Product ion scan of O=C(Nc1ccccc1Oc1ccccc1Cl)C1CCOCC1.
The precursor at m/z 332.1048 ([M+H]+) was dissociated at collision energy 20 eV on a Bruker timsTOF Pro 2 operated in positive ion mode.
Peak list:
{220.0528, 999} (C12H11ClNO+); {85.0651, 647} (C5H9O+); {332.1054, 246} (C18H19ClNO3+); {113.0601, 232} (C6H9O2+); {67.0548, 63} (C5H7+)
